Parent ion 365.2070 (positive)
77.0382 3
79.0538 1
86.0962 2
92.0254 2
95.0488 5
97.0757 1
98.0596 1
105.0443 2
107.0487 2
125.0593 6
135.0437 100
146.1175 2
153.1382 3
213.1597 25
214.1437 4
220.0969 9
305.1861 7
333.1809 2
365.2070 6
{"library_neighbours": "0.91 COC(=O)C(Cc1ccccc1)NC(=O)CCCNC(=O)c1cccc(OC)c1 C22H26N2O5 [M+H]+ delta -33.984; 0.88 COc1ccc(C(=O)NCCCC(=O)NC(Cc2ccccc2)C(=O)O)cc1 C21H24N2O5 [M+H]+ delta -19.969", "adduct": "[M+H]+", "candidate_formulas": "C19H28N2O5 (-0.3 ppm), C13H29N6O4P (+2.6 ppm), C19H31ClF2O2 (+4.6 ppm); 22 CHNOPSFCl formulas within 5 ppm", "formula": "C19H28N2O5", "smiles": "COC(=O)C(CC(C)C)NC(=O)CCCNC(=O)c1ccc(OC)cc1", "instrument": "Orbitrap ID-X", "collision_energy": "stepped or merged NCE 20/30/60"}
